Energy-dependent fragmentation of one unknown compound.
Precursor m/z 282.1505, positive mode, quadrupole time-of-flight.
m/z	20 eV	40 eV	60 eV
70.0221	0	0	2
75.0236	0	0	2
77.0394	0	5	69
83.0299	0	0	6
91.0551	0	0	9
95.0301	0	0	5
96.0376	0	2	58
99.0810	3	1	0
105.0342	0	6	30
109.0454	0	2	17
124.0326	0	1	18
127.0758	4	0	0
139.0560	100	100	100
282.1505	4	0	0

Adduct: [M+H]+
Fragments: 139.0560 C8H8FO+; 124.0326 C7H5FO+; 109.0454 C7H6F+; 96.0376 C6H5F+
Formula: C15H20FNO3
Name: N-[(3-fluoro-4-methoxyphenyl)methyl]-2-methyloxane-3-carboxamide
Smiles: CC1OCCCC1C(=O)NCc1ccc(OC)c(F)c1
